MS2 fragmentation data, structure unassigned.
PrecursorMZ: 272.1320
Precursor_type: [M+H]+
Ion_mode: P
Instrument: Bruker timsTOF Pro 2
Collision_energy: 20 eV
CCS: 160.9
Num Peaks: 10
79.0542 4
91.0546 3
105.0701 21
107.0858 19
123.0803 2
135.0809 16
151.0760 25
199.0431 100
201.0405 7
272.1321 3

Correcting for [M+H]+, the parent compound comes out at 272.1320 - 1.0073 = 271.1247 Da.
15 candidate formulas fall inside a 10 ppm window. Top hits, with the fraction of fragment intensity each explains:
C11H15F2N5O +0.9 ppm, 84%
C13H19ClFN3 -1.6 ppm, 32%
C13H21NO3S +1.9 ppm, 95%
C11H23F2NS2 +2.7 ppm, 51%
C7H22N5O2PS +5.7 ppm, 41%
C13H21NO3S explains the most fragment signal, so it is taken as the formula (+1.9 ppm, 4 rings plus double bonds).
The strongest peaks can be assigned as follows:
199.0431 C9H11O3S+, loss of C4H11N
135.0809 C9H11O+, loss of C4H11NO2S
107.0858 C8H11+, loss of C5H11NO3S
105.0701 C8H9+, loss of C5H13NO3S
91.0546 C7H7+, loss of C6H15NO3S
Result: 2-methoxy-4,5-dimethyl-N-(2-methylpropyl)benzene-1-sulfonamide | C13H21NO3S | COc1cc(C)c(C)cc1S(=O)(=O)NCC(C)C
